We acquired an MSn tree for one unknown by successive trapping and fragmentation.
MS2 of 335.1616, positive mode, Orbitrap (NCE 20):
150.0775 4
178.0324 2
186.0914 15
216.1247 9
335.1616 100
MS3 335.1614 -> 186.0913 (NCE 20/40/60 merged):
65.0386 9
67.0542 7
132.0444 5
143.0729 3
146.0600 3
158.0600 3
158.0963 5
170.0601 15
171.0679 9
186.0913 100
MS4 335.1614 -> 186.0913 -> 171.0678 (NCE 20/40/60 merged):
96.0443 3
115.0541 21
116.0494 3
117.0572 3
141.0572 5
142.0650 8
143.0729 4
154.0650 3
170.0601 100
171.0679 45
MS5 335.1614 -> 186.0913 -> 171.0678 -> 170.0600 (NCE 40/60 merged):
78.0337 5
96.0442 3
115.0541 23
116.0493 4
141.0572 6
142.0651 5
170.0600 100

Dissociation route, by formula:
C18H19N6O+ -(C6H7N5)-> C12H12NO+ -(CH3)-> C11H9NO+ -(H)-> C11H8NO+
Anyone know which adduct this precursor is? [M+H]+
What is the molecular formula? C18H18N6O
What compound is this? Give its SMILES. Cc1nnc2c(N3CCCC(c4nc5ccccc5o4)C3)nccn12
